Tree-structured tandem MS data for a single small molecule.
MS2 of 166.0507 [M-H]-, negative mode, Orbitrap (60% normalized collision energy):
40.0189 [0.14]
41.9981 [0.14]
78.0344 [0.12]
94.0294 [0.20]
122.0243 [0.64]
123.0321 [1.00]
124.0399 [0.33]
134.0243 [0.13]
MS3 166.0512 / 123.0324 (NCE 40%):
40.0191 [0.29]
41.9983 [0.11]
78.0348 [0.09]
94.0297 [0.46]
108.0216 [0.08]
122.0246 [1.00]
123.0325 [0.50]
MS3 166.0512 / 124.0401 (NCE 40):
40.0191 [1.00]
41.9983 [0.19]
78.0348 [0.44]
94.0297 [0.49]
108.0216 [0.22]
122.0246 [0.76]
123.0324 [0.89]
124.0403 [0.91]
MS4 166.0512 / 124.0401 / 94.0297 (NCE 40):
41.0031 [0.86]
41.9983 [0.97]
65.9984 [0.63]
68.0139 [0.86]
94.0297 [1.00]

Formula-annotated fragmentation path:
C8H8NO3-, minus C2H3O gives C6H5NO2-
C8H8NO3-, minus C2H2O gives C6H6NO2-, minus CH2O gives C5H4NO-
Question: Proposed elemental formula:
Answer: C8H9NO3
Question: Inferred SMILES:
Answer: CC(=O)Nc1ccc(O)c(O)c1
Question: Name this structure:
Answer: 3-Hydroxyacetaminophen
